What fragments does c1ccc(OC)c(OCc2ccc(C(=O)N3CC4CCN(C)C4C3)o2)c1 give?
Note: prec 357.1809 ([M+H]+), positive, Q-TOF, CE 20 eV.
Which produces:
96.081 5 C6H10N+
125.107 6 C7H13N2+
151.087 19 C8H11N2O+
153.102 6 C8H13N2O+
160.076 5 C10H10NO+
174.113 2
233.129 96 C13H17N2O2+
234.136 57 C13H18N2O2+
259.108 3
277.119 4
343.165 7 C19H23N2O4+
357.182 100 C20H25N2O4+
